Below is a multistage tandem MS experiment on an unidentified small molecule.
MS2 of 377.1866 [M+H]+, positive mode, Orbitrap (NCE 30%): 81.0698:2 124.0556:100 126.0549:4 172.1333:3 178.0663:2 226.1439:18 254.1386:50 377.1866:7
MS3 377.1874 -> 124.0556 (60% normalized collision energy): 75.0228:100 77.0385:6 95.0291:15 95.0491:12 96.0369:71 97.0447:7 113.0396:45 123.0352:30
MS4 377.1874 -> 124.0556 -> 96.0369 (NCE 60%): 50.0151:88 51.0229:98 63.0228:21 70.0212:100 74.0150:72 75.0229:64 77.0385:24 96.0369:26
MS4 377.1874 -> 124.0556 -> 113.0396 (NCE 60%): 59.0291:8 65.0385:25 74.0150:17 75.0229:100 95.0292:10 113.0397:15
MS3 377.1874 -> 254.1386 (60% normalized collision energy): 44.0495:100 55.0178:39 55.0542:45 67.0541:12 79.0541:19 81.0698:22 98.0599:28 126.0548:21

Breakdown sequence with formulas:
C20H26FN2O4+ -(C13H19NO4)-> C7H7FN+ -(CH2N)-> C6H5F+
C20H26FN2O4+ -(C7H6FN)-> C13H20NO4+
What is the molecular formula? C20H25FN2O4. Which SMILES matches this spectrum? O=C(C1CC(=O)N(c2ccc(F)cc2)C1)N1CCOCC2(CCOCC2)C1.
